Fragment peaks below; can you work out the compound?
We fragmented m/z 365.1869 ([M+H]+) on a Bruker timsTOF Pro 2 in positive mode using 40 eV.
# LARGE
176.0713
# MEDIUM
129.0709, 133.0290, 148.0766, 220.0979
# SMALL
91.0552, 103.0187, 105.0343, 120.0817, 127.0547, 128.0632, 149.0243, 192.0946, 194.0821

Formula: C22H24N2O3
Smiles: CN(C)C(=O)c1cccc(C(=O)N2CCOC3(CCc4ccccc43)C2)c1
